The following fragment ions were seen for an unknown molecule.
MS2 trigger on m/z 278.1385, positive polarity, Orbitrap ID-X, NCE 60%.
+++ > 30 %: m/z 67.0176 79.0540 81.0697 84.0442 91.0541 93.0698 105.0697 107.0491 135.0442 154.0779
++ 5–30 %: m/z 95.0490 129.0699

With [M+H]+ as the ion type, we get M = 278.1385 - 1.0073 = 277.1312.
10 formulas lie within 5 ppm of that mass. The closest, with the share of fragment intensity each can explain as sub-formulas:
C15H19NO4 -0.7 ppm, 100%
C9H20N5O3P +3.1 ppm, 91%
C8H19N7O2S -3.1 ppm, 86%
C8H16FN7O3 +4.9 ppm, 91%
The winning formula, C15H19NO4, shows a -0.7 ppm deviation and RDBE 7.
Key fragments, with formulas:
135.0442 C8H7O2+, loss of C7H13NO2
107.0491 C7H7O+, loss of C8H13NO3
105.0697 C8H9+, loss of C7H11NO4
93.0698 C7H9+, loss of C8H11NO4
91.0541 C7H7+, loss of C8H13NO4
84.0442 C4H6NO+, loss of C11H14O3
79.0540 C6H7+, loss of C9H13NO4
Pieces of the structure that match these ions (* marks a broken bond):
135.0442 *C12CCC3CC1C3(*)C(=O)O2
84.0442 *C=C(C)C(N)=O
This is Pinthunamide (C15H19NO4): C(C)(=CC(=O)CC12C(=O)OC3(C)CCC1CC32)C(N)=O
So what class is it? Lipids and lipid-like molecules > Prenol lipids > Terpene lactones
